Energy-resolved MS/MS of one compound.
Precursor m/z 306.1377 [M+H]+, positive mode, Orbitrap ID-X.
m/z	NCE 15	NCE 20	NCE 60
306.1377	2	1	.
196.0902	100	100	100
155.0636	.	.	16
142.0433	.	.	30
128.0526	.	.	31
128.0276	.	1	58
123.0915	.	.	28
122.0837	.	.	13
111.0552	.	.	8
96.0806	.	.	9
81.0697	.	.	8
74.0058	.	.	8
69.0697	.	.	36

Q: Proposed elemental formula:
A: C14H19N5OS
Q: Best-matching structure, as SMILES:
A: Cc1ccc(OCC2CCN(c3nc(C)ns3)CC2)nn1
